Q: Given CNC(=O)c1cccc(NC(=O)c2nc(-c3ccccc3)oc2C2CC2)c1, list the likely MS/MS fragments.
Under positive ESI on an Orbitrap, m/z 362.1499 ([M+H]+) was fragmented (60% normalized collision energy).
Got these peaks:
m/z=53.038 height=14 | m/z=69.033 height=6 | m/z=81.033 height=5 | m/z=103.054 height=42 | m/z=104.049 height=54 id=C7H6N+ | m/z=105.033 height=4 id=C7H5O+ | m/z=115.054 height=6 | m/z=116.049 height=5 id=C8H6N+
m/z=128.062 height=4 | m/z=129.070 height=17 | m/z=156.081 height=11 id=C11H10N+ | m/z=184.076 height=100 id=C12H10NO+
